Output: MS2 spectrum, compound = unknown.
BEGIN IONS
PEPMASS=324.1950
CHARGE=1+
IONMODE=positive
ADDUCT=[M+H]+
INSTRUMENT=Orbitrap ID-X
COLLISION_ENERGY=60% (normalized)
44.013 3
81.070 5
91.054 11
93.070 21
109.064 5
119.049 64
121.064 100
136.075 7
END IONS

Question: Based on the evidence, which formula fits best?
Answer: C21H25NO2
Question: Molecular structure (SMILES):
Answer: C1CCCC1(CNC(=O)c1ccc(C)cc1)c1ccc(OC)cc1
